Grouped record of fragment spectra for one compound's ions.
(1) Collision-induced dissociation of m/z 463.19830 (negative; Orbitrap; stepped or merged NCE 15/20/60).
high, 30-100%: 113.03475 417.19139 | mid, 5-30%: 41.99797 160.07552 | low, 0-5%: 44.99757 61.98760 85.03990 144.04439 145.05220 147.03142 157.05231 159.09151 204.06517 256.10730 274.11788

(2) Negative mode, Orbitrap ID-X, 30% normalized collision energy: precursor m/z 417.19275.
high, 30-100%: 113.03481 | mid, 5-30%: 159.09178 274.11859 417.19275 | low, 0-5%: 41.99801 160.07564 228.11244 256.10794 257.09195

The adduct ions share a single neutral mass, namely 418.2001 from 463.19830 as [M+HCOO]-; 418.2000 from 417.19275 as [M-H]-.
Which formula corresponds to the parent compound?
C24H26N4O3
Fragment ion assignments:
from the [M+HCOO]- precursor, 417.19139 C24H25N4O3-; 41.99797 CNO-
Structure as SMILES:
COc1ccc2c(c1)cc(C(=O)NC(C)C(=O)NCCc1c[nH]c3ccccc13)n2C
